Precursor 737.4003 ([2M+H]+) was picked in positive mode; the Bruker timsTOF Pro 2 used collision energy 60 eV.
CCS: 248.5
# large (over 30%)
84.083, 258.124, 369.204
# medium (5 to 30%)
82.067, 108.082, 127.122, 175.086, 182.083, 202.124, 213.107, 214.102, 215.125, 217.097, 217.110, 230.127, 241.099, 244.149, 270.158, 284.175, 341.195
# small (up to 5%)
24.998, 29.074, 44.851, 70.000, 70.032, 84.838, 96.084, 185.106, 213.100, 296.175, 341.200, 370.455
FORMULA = C19H24N6O2
SMILES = Cc1c(C(=O)Nc2ccc3c(c2)CCCC(=O)N3)nnn1C1CCNCC1
